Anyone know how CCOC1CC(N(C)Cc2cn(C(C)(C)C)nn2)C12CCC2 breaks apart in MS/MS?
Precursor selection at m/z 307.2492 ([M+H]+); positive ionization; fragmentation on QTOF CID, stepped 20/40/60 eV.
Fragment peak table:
Strong (30-100%) | 307.249
Medium (5-30%) | 77.039 / 91.055 / 93.070 / 111.081 / 182.155 / 251.187 / 261.208
Weak (0-5%) | 83.050 / 113.083 / 223.181 / 279.244
